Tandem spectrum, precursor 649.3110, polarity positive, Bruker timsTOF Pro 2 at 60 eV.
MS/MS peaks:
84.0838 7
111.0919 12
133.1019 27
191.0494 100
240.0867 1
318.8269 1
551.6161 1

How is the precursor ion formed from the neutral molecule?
[2M+H]+
Give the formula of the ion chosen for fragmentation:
C32H49N4O6S2+
Main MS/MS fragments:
133.1019 C10H13+; 111.0919 C6H11N2+
Predicted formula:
C16H24N2O3S
Structure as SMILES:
N(C1CCCCNC1=O)S(=O)(=O)c1c(C)c(C)cc(C)c1C
